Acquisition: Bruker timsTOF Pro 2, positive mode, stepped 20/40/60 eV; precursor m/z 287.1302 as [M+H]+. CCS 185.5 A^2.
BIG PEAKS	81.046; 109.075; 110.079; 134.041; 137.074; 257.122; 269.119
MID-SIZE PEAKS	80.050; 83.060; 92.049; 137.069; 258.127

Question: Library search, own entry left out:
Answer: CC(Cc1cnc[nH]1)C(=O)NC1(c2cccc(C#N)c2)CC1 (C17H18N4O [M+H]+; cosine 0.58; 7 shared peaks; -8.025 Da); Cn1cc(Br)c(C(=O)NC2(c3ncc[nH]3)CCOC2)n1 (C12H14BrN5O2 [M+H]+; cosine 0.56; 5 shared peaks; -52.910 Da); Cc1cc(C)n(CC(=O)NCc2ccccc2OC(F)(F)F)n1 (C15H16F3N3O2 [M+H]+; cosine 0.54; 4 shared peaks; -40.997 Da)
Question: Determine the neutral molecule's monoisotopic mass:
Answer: 286.1230
Question: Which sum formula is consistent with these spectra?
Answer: C15H15FN4O
Question: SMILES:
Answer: N#Cc1ccc(F)c(CNC2CCOC2c2ccn[nH]2)c1
